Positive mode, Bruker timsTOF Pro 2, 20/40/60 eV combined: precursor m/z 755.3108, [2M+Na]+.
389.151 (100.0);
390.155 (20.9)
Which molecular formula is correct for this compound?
C18H26N2O4S
From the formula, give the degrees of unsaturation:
7
